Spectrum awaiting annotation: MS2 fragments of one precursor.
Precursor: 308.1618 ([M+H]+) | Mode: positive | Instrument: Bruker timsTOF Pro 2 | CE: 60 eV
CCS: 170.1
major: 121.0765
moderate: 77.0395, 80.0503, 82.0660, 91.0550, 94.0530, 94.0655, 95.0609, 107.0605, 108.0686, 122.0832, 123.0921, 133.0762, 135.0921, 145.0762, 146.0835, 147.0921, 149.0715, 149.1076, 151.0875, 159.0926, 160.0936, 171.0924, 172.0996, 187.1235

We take [M+H]+, so the intact neutral weighs 308.1618 - 1.0073 = 307.1545 Da.
Formula: C15H21N3O4, +4.3 ppm, RDBE 7 (one of 23 candidates at 10 ppm).
Reading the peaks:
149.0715 C8H9N2O+, loss of C7H13NO3
123.0921 C7H11N2+, loss of C8H11NO4
121.0765 C7H9N2+, loss of C8H13NO4
108.0686 C6H8N2+, loss of C9H14NO4
94.0655 C6H8N+, loss of C9H14N2O4
82.0660 C5H8N+, loss of C10H14N2O4
80.0503 C5H6N+, loss of C10H16N2O4
Compound: 1-(3-ethyl-6-methylpyridazine-4-carbonyl)-2-(methoxymethyl)pyrrolidine-2-carboxylic acid. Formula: C15H21N3O4. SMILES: CCc1nnc(C)cc1C(=O)N1CCCC1(COC)C(=O)O.
